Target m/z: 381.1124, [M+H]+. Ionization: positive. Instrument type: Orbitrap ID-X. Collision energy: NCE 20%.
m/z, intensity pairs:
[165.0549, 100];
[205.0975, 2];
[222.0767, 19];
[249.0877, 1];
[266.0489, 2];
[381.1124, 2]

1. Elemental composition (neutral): C17H20N2O6S
2. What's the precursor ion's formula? C17H21N2O6S+
3. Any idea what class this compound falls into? Amino acids, peptides, and analogues
4. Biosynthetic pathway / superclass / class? Amino acids and Peptides / β-lactams / Penicillins
5. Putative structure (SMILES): N(C(=O)c1c(OC)cccc1OC)C1C(=O)N2C1SC(C)(C)C2C(=O)O
6. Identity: methicillin
7. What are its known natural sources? Tanacetum argenteum
